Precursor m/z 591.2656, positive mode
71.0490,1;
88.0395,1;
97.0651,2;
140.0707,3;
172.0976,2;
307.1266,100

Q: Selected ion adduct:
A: [2M+Na]+
Q: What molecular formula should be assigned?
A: C13H20N2O5
Q: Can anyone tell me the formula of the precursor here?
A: C26H40N4NaO10+
Q: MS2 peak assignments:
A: 307.1266 C13H20N2NaO5+; 140.0707 C7H10NO2+
Q: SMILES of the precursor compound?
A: N1(C(=O)c2cc(COC)on2)CC(OC)CC1COC
Q: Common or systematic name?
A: 3-[(2S,4R)-4-methoxy-2-(methoxymethyl)pyrrolidine-1-carbonyl]-5-(methoxymethyl)-1,2-oxazole
Q: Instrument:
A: Bruker timsTOF Pro 2
Q: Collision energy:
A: 20/40/60 eV combined
Q: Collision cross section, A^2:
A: 247.1
